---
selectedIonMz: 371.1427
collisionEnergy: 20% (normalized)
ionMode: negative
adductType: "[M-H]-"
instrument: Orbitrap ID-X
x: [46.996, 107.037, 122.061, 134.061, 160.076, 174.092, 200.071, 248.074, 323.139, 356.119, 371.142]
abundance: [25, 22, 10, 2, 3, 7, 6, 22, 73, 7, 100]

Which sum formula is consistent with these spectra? C20H24N2O3S
Assigned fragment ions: 323.139 C19H19N2O3-, 248.074 C13H14NO2S-, 46.996 CH3S-
Deduced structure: O(C)c1ccc(NC(=O)C(CCSC)NC(=O)c2ccc(C)cc2)cc1
